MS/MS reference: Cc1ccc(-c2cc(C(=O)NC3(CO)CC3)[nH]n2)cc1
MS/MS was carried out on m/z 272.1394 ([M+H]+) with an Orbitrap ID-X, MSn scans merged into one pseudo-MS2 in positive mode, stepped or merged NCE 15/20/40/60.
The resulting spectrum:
{"peaks": [[70.065, 12, "C4H8N+"], [91.054, 9, "C7H7+"], [95.049, 9], [103.054, 30], [130.065, 55], [185.071, 26, "C11H9N2O+"], [203.081, 100], [254.129, 46, "C15H16N3O+"]]}
